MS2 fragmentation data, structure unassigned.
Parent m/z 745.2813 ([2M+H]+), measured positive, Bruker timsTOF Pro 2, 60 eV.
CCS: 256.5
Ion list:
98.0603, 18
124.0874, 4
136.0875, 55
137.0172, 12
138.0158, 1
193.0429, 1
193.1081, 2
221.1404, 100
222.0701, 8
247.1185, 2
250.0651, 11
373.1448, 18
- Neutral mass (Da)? 372.1368
- Propose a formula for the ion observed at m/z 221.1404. C11H17N4O+
- Which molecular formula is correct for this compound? C17H20N6O2S
- Candidate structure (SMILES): C1COCC(c2nc(-c3cccs3)no2)N1Cc1nnc(C2CC2)n1C
